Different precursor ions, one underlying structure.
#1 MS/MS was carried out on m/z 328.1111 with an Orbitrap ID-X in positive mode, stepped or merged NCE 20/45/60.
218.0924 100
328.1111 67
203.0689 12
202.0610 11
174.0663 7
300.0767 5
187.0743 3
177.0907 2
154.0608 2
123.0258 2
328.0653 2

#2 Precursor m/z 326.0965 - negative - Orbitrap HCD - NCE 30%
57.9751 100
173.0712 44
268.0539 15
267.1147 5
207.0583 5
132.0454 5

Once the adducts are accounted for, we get 327.1038 from 328.1111 as [M+H]+; 327.1038 from 326.0965 as [M-H]-.
Question: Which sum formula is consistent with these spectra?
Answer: C17H17N3O2S
Question: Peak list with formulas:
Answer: from the [M+H]+ precursor, 203.0689 C10H9N3O2+
Question: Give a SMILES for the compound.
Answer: CC1=C(C(=O)Nc2ccccc2)C(c2ccc(C)o2)NC(=S)N1
Question: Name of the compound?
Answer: 6-methyl-4-(5-methyl-2-furyl)-N-phenyl-2-thioxo-1,2,3,4-tetrahydro-5-pyrimidinecarboxamide
